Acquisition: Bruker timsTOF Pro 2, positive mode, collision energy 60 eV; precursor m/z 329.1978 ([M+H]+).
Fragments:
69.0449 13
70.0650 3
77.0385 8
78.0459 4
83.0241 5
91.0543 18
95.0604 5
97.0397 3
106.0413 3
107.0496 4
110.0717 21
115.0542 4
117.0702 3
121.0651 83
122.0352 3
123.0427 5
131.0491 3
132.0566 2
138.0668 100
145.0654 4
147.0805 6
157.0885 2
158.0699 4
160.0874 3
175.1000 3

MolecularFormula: C18H24N4O2. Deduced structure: COc1ccc(CC2CCCN2C(=O)Nc2cc(C)nn2C)cc1.
